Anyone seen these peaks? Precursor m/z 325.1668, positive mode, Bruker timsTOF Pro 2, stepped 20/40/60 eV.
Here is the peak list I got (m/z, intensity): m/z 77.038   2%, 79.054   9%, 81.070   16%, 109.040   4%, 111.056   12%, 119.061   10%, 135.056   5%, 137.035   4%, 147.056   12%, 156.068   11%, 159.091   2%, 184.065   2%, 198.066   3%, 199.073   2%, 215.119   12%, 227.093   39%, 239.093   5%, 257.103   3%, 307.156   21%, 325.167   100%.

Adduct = [M+H]+
Formula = C18H20N4O2
Smiles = COc1ccc(C(=O)Nc2ccccc2N2CC3CCC2C3)nn1
